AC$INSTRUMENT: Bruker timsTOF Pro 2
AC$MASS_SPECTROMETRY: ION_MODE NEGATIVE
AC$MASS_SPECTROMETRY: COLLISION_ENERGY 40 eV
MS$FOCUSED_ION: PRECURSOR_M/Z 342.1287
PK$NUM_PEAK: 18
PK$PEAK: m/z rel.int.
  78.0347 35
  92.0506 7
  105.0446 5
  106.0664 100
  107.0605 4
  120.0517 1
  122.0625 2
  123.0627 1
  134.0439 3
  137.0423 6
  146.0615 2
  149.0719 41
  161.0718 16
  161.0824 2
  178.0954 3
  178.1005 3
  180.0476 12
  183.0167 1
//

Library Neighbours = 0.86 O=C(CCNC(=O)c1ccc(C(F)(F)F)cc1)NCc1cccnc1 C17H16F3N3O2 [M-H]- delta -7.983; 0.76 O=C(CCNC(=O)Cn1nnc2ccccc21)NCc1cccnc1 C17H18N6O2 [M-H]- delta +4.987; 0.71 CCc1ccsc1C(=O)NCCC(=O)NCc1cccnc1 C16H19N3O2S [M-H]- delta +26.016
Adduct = [M-H]-
Candidate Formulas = C13H24F2NO5P (-0.1 ppm), C12H20F3N3O5 (+1.4 ppm), C18H21N3O2S (+1.5 ppm), C14H27ClFNO3S (-7.1 ppm), C10H20ClF2N7O2 (+7.2 ppm); 60 CHNOPSFCl formulas within 10 ppm
Formula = C18H21N3O2S
Fragments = 180.0476 C9H10NOS-, 161.0718 C9H9N2O-, 149.0719 C8H9N2O-, 92.0506 C6H6N-, 78.0347 C5H4N-
Smiles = Cc1ccc(C2CC2C(=O)NCCC(=O)NCc2cccnc2)s1
